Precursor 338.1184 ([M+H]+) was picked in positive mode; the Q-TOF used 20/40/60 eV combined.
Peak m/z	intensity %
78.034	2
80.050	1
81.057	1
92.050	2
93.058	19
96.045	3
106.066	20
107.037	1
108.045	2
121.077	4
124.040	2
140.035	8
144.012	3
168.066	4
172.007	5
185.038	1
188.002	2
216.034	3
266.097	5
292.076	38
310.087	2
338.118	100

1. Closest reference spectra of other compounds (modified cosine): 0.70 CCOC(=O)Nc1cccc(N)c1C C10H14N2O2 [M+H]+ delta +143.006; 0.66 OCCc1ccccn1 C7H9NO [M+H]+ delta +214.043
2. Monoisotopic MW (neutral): 337.1096
3. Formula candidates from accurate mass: C12H18ClF2N5O2 (-1.7 ppm), C15H25ClFNS2 (+3.0 ppm), C15H19N3O4S (+4.4 ppm), C10H17ClF5N5 (+5.5 ppm); 66 CHNOPSFCl formulas within 10 ppm
4. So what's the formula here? C15H19N3O4S
5. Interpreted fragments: 292.076 C13H14N3O3S+, 266.097 C12H16N3O2S+, 172.007 C6H6NO3S+, 144.012 C5H6NO2S+, 121.077 C7H9N2+, 106.066 C7H8N+, 93.058 C6H7N+
6. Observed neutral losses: C2H6O (ethanol) to 292.076
7. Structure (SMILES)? O=S(=O)(NCCc1cccnc1)c1cc(C(=O)OCC)n(C)c1
